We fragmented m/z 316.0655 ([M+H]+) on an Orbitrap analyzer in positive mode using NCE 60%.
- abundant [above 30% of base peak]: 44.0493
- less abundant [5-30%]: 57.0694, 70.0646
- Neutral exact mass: 315.0582
- Neutral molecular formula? C12H18BrN3O2
- Report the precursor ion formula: C12H19BrN3O2+
- Annotate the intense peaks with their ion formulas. 70.0646 C4H8N+; 57.0694 C4H9+; 44.0493 C2H6N+
- Structurally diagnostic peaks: 57.0694 = butyl cation
- Which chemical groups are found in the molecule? tertiary amine; pyrazole; aryl bromide
- Identify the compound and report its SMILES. Brc1cnn(CC2CN(CC3COCCO3)C2)c1
